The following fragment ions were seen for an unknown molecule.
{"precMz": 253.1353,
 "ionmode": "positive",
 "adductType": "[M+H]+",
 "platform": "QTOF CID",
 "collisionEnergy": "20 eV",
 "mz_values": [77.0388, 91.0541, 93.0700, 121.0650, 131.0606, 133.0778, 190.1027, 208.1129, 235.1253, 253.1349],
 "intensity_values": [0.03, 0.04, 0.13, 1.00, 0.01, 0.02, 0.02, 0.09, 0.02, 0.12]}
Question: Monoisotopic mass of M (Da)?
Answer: 252.1274
Question: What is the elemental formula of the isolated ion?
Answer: C13H18FN2O2+
Question: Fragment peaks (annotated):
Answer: 208.1129 C12H15FNO+, 121.0650 C8H9O+, 93.0700 C7H9+, 91.0541 C7H7+, 77.0388 C6H5+
Question: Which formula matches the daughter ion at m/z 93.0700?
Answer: C7H9+
Question: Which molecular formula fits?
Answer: C13H17FN2O2
Question: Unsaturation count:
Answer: 6
Question: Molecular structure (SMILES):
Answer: NC(=O)C1CC(F)CN1Cc1ccc(CO)cc1
